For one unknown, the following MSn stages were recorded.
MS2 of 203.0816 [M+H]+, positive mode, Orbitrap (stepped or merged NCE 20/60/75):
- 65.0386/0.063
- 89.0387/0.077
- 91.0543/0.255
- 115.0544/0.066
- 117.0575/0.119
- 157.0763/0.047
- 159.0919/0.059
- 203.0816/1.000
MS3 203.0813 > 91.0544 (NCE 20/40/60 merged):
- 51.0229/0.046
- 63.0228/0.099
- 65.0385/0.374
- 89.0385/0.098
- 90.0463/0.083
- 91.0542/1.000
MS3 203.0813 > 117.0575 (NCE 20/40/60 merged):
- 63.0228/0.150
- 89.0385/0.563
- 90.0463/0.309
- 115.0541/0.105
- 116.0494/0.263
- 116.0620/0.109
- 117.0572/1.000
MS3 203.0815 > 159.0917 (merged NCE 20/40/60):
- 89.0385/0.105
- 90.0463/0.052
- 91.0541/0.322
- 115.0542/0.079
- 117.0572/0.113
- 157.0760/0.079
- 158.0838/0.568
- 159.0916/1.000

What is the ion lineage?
C11H11N2O2+ -(CO2)-> C10H11N2+
MolecularFormula:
C11H10N2O2
Structure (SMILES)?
Cc1nnc2ccc(C(=O)O)cc2c1C
